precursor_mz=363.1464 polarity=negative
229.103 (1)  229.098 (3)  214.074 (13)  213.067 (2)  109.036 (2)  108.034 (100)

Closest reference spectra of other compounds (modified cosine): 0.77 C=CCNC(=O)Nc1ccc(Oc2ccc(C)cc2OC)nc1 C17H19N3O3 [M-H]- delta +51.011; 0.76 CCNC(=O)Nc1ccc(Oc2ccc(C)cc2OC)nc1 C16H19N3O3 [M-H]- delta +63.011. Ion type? [M-H]-. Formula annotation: C20H20N4O3. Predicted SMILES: COc1cc(C)ccc1Oc1ccc(NC(=O)NCc2cccnc2)cn1. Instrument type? Bruker timsTOF Pro 2. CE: 40 eV. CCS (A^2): 200.7.
